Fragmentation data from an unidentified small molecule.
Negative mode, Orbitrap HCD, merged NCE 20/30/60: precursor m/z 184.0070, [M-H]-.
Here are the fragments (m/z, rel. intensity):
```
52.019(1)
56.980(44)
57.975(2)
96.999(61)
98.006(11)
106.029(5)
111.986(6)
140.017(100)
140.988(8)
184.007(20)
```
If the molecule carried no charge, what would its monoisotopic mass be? 185.0147
Looking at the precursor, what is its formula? C7H6NO3S-
Peak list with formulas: 140.017 C6H6NOS-, 98.006 C4H4NS-, 96.999 C4H3NS-
What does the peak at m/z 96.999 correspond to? C4H3NS-
Neutral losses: CO2 (carbon dioxide) to 140.017
Based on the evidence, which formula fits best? C7H7NO3S
Anyone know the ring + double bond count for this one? 5
Name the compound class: Organonitrogen compounds / N-arylamides
Groups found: carboxylic acid, amide, thiophene
Any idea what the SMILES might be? CC(=O)Nc1ccc(C(=O)O)s1
